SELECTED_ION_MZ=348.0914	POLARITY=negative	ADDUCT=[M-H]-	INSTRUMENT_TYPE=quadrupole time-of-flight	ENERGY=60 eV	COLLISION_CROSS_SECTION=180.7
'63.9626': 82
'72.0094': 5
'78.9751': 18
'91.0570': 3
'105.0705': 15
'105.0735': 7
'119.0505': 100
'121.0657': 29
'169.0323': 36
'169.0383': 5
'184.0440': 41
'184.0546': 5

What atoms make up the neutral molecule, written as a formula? C17H19NO5S. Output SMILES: CCc1ccccc1S(=O)(=O)NC(Cc1ccc(O)cc1)C(=O)O. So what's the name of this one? (2S)-2-(2-ethylbenzenesulfonamido)-3-(4-hydroxyphenyl)propanoic acid.
